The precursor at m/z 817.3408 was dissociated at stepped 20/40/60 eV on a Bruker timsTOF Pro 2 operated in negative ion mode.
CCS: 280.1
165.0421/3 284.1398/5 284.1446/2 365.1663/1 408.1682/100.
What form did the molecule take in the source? [2M-H]-
Anyone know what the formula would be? C21H23N5O4
Calculated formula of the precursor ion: C42H45N10O8-
Annotated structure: Cc1cc(C)cc(C(=O)N2CCCC(c3nc(-c4cn(C)c(=O)[nH]c4=O)no3)C2)c1
